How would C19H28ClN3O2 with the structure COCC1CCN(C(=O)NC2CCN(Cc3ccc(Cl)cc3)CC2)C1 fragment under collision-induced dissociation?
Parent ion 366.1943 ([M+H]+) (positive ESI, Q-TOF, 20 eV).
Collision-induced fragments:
TALL (above 30% of base peak): [251.095 [C13H16ClN2O+]	366.195 [C19H29ClN3O2+]	116.107 [C6H14NO+]]
MEDIUM (5-30%): [125.016 [C7H6Cl+]]
SHORT (below 5%): [208.089 [C12H15ClN+]]
